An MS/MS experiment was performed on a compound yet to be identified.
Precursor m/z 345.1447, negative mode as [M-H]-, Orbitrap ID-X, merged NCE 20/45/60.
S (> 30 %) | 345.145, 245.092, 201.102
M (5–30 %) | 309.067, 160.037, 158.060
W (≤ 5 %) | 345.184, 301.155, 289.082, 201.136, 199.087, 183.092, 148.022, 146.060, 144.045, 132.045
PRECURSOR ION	C18H21N2O5-
FRAGMENTS	245.092 C13H13N2O3-; 201.102 C12H13N2O-; 199.087 C12H11N2O-; 158.060 C10H8NO-
FORMULA	C18H22N2O5
RDBE	9
GROUPS	carboxylic acid; lactam; carbamate; benzene ring; piperidine
SMILES	C1CN(C(=O)OC(C)(C)C)CCC12C(=O)Nc1ccc(C(=O)O)cc12
